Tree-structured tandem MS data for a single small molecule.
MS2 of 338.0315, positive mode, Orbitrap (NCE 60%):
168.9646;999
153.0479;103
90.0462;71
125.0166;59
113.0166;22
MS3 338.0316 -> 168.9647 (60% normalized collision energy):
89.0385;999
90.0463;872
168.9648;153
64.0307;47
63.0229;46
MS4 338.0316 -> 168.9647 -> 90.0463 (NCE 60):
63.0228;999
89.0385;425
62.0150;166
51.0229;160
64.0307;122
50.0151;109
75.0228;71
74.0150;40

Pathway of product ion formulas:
C14H17BrN3S+ -(C7H11N3S)-> C7H6Br+ -(Br)-> C7H6+
1. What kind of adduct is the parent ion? [M+H]+
2. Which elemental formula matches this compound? C14H16BrN3S
3. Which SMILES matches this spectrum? Brc1ccc(CNCCCSc2ncccn2)cc1
